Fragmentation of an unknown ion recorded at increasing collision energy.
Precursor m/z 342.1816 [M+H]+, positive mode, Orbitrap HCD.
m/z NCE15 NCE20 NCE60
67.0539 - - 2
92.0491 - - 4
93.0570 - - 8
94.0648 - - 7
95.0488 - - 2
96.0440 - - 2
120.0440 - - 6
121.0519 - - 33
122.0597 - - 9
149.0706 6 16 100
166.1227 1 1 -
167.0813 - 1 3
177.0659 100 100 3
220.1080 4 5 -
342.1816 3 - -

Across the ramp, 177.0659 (C9H9N2O2+) is the base peak at the low end and 149.0706 (C8H9N2O+) at the high end.
Formula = C19H23N3O3
Smiles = c1c(C)cc(C)cc1OCCNC(=O)Cn1nc(C2CC2)ccc1=O
